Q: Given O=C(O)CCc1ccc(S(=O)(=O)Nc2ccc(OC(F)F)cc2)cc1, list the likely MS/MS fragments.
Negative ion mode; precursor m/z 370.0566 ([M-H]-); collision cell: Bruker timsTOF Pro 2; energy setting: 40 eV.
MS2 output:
strong (>30%): 158.0425 [C7H6F2NO-] 167.0174 [C8H7O2S-]
medium (5-30%): 107.0379 [C6H5NO-] 138.0358 [C7H5FNO-] 139.9943 [C6H4O2S-] 148.0537 157.0343 169.0320
